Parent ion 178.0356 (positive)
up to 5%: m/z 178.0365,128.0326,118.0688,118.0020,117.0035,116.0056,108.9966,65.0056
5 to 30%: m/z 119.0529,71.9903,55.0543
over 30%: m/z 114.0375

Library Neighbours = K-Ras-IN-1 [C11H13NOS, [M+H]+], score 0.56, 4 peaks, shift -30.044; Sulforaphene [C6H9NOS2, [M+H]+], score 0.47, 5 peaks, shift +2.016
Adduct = [M+H]+
Candidate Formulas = C6H11NOS2 (+0.7 ppm), C6H3N5O2 (-2.0 ppm)
Formula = C6H11NOS2
Fragments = 119.0529 C5H11OS+; 114.0375 C5H8NS+; 71.9903 C2H2NS+; 55.0543 C4H7+
Smiles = C[S+]([O-])CCCCN=C=S
Name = 4-Methylsulfinylbutyl isothiocyanate
Instrument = Orbitrap ID-X
Collision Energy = NCE 20%
